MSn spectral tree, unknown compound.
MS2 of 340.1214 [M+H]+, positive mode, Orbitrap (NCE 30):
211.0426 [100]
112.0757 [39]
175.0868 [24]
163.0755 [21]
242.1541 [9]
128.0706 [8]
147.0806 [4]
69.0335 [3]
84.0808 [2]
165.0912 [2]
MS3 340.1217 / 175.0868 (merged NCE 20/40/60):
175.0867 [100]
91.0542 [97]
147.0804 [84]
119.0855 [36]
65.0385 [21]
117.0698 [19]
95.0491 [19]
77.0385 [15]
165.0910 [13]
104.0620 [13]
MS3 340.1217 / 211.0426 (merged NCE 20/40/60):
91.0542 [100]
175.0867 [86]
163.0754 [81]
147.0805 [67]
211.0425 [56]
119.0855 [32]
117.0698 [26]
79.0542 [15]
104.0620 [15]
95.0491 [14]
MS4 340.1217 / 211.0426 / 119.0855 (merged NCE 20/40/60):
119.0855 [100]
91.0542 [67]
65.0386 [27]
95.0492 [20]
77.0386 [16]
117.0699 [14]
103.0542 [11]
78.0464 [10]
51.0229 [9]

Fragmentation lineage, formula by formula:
C16H22NO5S+, minus C6H11NO2 gives C10H11O3S+, minus CO3S gives C9H11+
1. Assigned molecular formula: C16H21NO5S
2. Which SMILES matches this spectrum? C1c2cc(S(=O)(=O)N3CCC(C(=O)O)C3C)ccc2OC1(C)C
